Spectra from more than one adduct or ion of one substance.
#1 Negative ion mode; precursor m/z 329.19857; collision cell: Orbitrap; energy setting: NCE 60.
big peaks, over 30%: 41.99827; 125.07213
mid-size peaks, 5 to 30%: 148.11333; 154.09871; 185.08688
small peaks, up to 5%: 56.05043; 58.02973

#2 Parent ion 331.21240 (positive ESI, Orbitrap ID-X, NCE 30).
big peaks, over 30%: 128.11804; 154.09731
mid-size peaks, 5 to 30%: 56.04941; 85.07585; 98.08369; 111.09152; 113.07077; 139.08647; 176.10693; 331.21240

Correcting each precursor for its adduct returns 330.2058 from 329.19857 as [M-H]-; 330.2051 from 331.21240 as [M+H]+.
Question: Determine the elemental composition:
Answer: C18H26N4O2
Question: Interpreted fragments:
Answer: from the [M+H]+ precursor, 176.10693 C11H14NO+; 154.09731 C7H12N3O+; 139.08647 C7H11N2O+; 128.11804 C6H14N3+; 85.07585 C4H9N2+
Question: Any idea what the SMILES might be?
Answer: CC(C)(C)c1ccc(NC(=O)N2CC(N3CCNC(=O)C3)C2)cc1
Question: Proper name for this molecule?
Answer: N-(4-Tert-butylphenyl)-3-(3-oxopiperazin-1-yl)azetidine-1-carboxamide
